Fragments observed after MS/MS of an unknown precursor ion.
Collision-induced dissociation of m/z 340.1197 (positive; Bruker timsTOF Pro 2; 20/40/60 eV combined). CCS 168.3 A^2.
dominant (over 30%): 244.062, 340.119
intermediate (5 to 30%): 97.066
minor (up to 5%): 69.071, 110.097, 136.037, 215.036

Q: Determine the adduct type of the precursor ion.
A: [M+H]+
Q: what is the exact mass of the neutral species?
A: 339.1116
Q: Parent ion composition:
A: C14H21F3NO3S+
Q: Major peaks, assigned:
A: 244.062 C8H13F3NO2S+; 97.066 C6H9O+
Q: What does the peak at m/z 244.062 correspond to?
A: C8H13F3NO2S+
Q: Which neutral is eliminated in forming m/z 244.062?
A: C6H8O
Q: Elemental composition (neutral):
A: C14H20F3NO3S
Q: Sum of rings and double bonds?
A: 4
Q: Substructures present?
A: amide; sulfone; pyrrolidine; trifluoromethyl
Q: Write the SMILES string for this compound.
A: O=C(C1CCCC1)N1CC2C(C(F)(F)F)(CCCS2(=O)=O)C1
